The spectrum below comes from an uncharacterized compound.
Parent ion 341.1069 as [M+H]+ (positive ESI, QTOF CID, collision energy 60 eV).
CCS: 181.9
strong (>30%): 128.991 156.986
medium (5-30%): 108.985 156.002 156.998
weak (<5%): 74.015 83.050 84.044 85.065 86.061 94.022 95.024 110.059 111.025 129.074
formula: C16H18ClFN2O3
smiles: O=C(NC1CCN(C2CCOCC2)C1=O)c1cc(F)cc(Cl)c1
